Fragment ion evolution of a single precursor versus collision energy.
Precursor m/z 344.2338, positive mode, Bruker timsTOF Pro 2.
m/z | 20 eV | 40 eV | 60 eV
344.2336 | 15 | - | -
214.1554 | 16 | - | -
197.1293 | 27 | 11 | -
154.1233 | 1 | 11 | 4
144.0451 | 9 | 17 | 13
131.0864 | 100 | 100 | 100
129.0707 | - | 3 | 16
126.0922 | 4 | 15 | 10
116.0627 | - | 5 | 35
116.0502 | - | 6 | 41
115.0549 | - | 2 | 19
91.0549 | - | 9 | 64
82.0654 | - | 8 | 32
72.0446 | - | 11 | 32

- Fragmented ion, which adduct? [M+H]+
- Which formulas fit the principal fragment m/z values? 214.1554 C10H20N3O2+, 197.1293 C10H17N2O2+, 154.1233 C9H16NO+, 144.0451 C9H6NO+, 131.0864 C10H11+, 129.0707 C10H9+, 126.0922 C7H12NO+, 116.0627 C9H8+
- Best-fit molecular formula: C20H29N3O2
- Annotated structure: CN(C)C(=O)CC1CCN(C(=O)NCc2ccc3c(c2)CCC3)CC1
